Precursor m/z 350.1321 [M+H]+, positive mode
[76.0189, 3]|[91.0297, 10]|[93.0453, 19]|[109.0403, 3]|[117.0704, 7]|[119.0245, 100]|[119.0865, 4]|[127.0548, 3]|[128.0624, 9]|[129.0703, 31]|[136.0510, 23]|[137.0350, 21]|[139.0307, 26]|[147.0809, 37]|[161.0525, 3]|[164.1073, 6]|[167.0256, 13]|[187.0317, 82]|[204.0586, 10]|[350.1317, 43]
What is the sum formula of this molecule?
C17H17F2N3O3
Key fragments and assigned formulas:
187.0317 C7H5F2N2O2+; 147.0809 C10H11O+; 119.0245 C6H3N2O+
In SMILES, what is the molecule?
O=C(Nc1ccc(OC(F)F)nc1)NC1c2ccccc2CCC1O
Instrument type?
Bruker timsTOF Pro 2
CE:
20/40/60 eV combined
CCS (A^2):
182.9
